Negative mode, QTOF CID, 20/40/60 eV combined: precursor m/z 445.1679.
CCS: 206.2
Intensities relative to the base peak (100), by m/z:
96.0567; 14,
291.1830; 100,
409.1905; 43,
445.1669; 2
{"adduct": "[M+Cl]-", "fragments": "409.1905 C19H29N4O4S-; 291.1830 C15H23N4O2-; 96.0567 C4H6N3-", "formula": "C19H30N4O4S", "rdbe": "7", "groups": "amide; tertiary amine; piperidine; pyrazole", "smiles": "Cc1cc(NC(=O)CN2CCCC3(CCOCC3)C2)n(C2CCS(=O)(=O)C2)n1"}
